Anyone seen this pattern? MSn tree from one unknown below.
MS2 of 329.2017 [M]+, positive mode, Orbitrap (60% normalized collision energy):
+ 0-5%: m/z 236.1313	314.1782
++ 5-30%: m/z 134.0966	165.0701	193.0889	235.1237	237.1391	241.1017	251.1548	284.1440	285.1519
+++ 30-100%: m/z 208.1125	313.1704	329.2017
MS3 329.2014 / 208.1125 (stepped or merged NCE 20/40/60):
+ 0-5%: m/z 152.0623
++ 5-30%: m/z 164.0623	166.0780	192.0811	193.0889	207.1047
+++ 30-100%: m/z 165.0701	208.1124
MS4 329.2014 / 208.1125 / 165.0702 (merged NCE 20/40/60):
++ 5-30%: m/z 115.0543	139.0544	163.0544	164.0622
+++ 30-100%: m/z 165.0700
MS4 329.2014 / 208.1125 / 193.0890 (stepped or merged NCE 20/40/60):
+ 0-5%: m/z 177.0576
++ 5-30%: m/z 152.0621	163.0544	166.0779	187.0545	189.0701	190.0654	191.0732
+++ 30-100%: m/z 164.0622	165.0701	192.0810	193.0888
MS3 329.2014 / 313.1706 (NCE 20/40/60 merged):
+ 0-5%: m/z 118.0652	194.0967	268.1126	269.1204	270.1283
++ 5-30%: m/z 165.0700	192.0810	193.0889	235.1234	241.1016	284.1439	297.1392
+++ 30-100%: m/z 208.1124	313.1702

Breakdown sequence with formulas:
C23H25N2+, minus C8H11N gives C15H14N+, minus C2H5N gives C13H9+
C23H25N2+, minus C8H11N gives C15H14N+, minus CH3 gives C14H11N+
C23H25N2+, minus CH4 gives C22H21N2+
Empirical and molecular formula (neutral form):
C23H25N2+
Identity:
Malachite green cation
Structure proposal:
CN(C)c1ccc(C(=C2C=CC(=[N+](C)C)C=C2)c2ccccc2)cc1
